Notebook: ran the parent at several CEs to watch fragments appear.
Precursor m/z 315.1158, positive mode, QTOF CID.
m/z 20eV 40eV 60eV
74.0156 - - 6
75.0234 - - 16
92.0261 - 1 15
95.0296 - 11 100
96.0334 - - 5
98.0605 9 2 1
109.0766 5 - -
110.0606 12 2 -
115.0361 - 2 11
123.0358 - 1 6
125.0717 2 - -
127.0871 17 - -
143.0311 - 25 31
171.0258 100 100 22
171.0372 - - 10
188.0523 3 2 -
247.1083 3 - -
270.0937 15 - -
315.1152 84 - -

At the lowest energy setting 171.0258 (C8H5F2O2+) is the base peak; at the highest, 95.0296 (C6H4F+) is.
Q: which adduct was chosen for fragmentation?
[M+H]+
MS2 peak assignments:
270.0937 C13H14F2NO3+, 171.0258 C8H5F2O2+, 143.0311 C7H5F2O+, 127.0871 C6H11N2O+, 115.0361 C6H5F2+, 95.0296 C6H4F+, 92.0261 C6H4O+, 75.0234 C6H3+
Suggest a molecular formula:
C14H16F2N2O4
Annotated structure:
NC(=O)C1(O)CCN(C(=O)c2cccc(OC(F)F)c2)CC1
